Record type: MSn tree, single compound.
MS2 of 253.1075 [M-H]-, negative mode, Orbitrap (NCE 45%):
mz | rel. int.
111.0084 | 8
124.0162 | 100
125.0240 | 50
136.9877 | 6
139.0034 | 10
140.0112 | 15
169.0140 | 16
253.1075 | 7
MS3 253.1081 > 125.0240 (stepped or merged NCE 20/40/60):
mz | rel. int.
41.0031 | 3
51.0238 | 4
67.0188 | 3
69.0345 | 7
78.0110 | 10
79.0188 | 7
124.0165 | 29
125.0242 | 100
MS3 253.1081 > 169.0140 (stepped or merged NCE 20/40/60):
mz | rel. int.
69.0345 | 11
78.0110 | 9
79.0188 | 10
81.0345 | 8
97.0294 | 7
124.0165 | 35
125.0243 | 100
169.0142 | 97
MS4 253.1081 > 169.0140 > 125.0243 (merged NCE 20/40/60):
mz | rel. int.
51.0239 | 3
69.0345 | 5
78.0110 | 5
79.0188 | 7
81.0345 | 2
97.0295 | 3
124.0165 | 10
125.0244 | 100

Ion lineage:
C13H17O5- -(C7H12O2)-> C6H5O3-
C13H17O5- -(C6H12)-> C7H5O5- -(CO2)-> C6H5O3-
Q: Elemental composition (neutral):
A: C13H18O5
Q: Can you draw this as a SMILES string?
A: CCCCCCOC(=O)c1cc(O)c(O)c(O)c1
Q: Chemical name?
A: Hexyl gallate
